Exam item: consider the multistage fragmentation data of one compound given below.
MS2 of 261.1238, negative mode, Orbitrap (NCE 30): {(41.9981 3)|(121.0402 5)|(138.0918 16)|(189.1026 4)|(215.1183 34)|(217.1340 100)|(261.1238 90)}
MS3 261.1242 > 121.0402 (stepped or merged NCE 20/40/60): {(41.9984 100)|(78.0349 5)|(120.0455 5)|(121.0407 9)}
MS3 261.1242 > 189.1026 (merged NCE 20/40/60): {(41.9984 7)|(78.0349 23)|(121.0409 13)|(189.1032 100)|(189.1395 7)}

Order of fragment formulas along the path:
C14H17N2O3- -(C8H12O2)-> C6H5N2O-
C14H17N2O3- -(C3H4O2)-> C11H13N2O-
Adduct: [M-H]-
Formula: C14H18N2O3
Smiles: O=C(O)CCC1CCCN(C(=O)c2cccnc2)C1
